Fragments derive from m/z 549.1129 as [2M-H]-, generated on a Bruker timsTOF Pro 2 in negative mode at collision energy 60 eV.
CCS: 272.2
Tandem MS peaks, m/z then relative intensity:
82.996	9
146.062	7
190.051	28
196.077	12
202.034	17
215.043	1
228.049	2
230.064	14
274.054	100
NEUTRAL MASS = 275.0616
PRECURSOR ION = C28H25N2O6S2-
FRAGMENTS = 274.054 C14H12NO3S-, 230.064 C13H12NOS-, 202.034 C11H8NOS-, 190.051 C10H8NO3-, 146.062 C9H8NO-, 82.996 C4H3S-
FORMULA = C14H13NO3S
RDBE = 9
GROUPS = carboxylic acid; amide; benzene ring; thiophene
SMILES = O=C(O)CCc1ccc(NC(=O)c2ccsc2)cc1
